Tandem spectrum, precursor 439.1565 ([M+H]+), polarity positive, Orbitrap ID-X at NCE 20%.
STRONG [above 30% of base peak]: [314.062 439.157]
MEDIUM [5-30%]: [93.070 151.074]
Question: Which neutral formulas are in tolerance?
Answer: C20H27ClN4O3S (0.0 ppm), C17H27F5O5S (-1.6 ppm), C10H19F5N10O4 (-4.3 ppm); 125 CHNOPSFCl formulas within 5 ppm
Question: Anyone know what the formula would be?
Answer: C20H27ClN4O3S
Question: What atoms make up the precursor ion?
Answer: C20H28ClN4O3S+
Question: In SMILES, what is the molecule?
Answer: COc1ccc(Cl)cc1S(=O)(=O)N1C2CCC1CC(n1cc(C(C)(C)C)nn1)C2
